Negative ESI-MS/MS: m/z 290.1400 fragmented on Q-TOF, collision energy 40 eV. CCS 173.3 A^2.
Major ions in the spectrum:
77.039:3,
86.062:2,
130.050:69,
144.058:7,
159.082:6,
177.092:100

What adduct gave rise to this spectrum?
[M-H]-
What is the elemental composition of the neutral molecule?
C16H21NO4
Contained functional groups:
carboxylic acid, amide, benzene ring, morpholine
Annotation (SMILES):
CC(C)(CC(=O)N1CCOCC1C(=O)O)c1ccccc1
